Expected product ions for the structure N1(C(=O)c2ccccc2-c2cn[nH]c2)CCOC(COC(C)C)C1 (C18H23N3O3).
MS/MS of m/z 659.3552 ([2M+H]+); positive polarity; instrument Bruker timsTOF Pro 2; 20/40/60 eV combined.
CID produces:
143.0595 3 C9H7N2+
153.0440 4 C10H5N2+
171.0558 93 C10H7N2O+
171.0906 2
213.1035 10 C13H13N2O+
288.1339 11 C15H18N3O3+
288.1579 2
330.1821 100 C18H24N3O3+
CCS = 259.6
